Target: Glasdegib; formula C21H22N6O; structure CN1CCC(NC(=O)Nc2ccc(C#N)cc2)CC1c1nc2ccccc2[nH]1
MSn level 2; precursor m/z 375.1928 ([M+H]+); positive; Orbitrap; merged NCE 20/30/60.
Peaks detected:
**intense [over 30%]** 96.0805 [C6H10N+]
**moderate [5 to 30%]** 257.1402 [C14H17N4O+] 119.0602 [C7H7N2+]
